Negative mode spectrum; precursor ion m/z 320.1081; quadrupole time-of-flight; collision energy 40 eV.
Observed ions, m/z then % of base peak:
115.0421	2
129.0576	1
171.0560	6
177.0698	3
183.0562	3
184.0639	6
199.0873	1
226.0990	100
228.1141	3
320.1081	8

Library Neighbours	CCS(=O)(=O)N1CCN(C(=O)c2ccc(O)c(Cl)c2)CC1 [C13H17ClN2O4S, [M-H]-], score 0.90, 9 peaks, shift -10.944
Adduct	[M-H]-
Neutral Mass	321.1147
Candidate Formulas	C11H22ClF2NO5 (-0.3 ppm), C15H19N3O3S (+2.1 ppm), C10H14F3N7O2 (-2.3 ppm), C12H21Cl2N5O (+9.5 ppm); 52 CHNOPSFCl formulas within 10 ppm
Formula	C15H19N3O3S
Fragments	226.0990 C13H12N3O-, 184.0639 C11H8N2O-, 171.0560 C10H7N2O-
Smiles	CCS(=O)(=O)N1CCN(C(=O)c2ccc3[nH]ccc3c2)CC1
